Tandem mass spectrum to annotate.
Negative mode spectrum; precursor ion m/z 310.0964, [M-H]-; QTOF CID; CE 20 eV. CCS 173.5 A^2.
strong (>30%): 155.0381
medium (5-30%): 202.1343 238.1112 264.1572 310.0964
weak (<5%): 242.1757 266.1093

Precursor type [M-H]-; M(neutral) = 310.0964 + 1.0073 = 311.1037 Da.
formula_candidates=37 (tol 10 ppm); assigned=C14H18ClN3O3; error=0.0 ppm; rdbe=7
Annotated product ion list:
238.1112 C12H17ClN3-, loss of C2O3
202.1343 C12H16N3-, loss of C2HClO3
155.0381 C7H8ClN2-, loss of C7H9NO3
Likely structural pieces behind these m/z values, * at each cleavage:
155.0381 *c1nc(C(C)C)ncc1Cl
Annotation: CC(C)c1ncc(Cl)c(C(=O)N2CCCCC2C(=O)O)n1, C14H18ClN3O3
